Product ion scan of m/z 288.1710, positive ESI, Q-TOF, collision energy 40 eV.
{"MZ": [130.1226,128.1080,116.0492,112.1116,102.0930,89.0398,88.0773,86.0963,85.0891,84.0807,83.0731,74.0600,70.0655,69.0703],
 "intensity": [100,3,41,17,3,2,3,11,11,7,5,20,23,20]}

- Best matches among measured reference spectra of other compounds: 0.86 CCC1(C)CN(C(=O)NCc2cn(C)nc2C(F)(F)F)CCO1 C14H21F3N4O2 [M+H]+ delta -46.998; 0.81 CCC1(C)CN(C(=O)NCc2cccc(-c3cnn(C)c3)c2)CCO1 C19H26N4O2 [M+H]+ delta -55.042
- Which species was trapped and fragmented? [M+H]+
- MolecularFormula: C16H21N3O2
- Assigned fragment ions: 130.1226 C7H16NO+, 116.0492 C8H6N+, 74.0600 C3H8NO+, 70.0655 C4H8N+, 69.0703 C5H9+
- What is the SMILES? CCC1(C)CN(C(=O)NCc2ccc(C#N)cc2)CCO1
